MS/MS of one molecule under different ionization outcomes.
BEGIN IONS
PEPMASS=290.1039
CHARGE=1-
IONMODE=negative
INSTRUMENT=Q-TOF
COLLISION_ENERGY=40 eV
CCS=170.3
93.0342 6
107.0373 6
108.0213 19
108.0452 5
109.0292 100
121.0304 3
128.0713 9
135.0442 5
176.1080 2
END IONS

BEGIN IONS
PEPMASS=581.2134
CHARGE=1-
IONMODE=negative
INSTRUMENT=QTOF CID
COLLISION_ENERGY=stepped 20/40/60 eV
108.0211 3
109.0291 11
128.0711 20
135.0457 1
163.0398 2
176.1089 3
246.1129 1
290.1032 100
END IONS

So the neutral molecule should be 291.1112 from 290.1039 as [M-H]-; 291.1103 from 581.2134 as [2M-H]-.
Predicted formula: C15H17NO5
Note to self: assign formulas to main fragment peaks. from the [M-H]- precursor, 128.0713 C6H10NO2-, 109.0292 C6H5O2-, 108.0213 C6H4O2-, 107.0373 C6H5NO-, 93.0342 C6H5O-
Output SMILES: CC(NC(=O)C1COc2ccccc2O1)(C(=O)O)C1CC1
